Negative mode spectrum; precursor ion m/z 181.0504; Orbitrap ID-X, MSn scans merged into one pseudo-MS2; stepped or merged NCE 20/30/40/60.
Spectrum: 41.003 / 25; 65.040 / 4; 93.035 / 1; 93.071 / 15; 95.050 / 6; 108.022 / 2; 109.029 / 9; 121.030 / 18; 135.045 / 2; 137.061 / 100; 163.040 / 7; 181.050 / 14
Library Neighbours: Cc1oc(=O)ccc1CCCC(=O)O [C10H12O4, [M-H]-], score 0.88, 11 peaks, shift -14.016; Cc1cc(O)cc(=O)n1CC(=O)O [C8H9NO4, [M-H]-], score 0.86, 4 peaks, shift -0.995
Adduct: [M-H]-
Formula: C9H10O4
Fragments: 137.061 C8H9O2-; 121.030 C7H5O2-; 41.003 C2HO-
Class: Phenylpropanoids and polyketides / Phenylpropanoic acids
Smiles: O=C(O)CCc1ccc(O)cc1O
